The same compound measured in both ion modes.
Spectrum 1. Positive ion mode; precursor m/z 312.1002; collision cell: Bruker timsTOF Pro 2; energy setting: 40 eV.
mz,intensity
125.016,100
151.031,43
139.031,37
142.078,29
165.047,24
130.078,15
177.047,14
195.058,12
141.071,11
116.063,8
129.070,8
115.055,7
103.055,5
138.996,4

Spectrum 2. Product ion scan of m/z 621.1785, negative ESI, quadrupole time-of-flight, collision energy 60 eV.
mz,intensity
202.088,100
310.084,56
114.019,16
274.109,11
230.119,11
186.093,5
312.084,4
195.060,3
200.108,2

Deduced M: 311.0929 from 312.1002 as [M+H]+, 311.0929 from 621.1785 as [2M-H]-.
FORMULA: C15H18ClNO4
FRAGMENTS: from the [M+H]+ precursor, 165.047 C10H10Cl+; 151.031 C9H8Cl+; 142.078 C11H10+; 139.031 C8H8Cl+; 125.016 C7H6Cl+
SMILES: CC(NC(=O)C1(c2ccccc2Cl)CCOCC1)C(=O)O
